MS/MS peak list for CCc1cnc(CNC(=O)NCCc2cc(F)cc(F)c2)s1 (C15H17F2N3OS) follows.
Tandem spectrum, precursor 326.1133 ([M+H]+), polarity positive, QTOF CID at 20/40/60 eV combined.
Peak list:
w 0-5%: [326.114 [C15H18F2N3OS+] / 141.052 [C8H7F2+]]
m 5-30%: [99.027 / 169.044 [C7H9N2OS+]]
s 30-100%: [126.038 / 143.065]
CCS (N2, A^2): 167.8
